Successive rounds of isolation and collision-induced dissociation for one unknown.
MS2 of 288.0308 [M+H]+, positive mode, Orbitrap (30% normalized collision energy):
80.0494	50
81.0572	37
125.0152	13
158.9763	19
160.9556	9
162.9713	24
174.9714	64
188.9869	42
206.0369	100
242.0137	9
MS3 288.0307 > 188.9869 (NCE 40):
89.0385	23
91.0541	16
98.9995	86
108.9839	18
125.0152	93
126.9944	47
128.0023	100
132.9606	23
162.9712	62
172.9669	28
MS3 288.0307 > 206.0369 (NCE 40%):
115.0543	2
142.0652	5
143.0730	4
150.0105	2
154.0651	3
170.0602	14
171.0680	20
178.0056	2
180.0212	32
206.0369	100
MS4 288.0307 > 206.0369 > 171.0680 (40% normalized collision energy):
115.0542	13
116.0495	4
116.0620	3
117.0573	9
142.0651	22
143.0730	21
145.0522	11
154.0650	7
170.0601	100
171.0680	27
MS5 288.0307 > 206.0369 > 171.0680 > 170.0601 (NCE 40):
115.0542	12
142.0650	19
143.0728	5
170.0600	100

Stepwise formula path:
C11H12Cl2N3O2+ -(C3H5N3O)-> C8H7Cl2O+
Q: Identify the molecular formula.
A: C11H11Cl2N3O2
Q: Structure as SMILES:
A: OCc1cn(CCOc2c(Cl)cccc2Cl)nn1
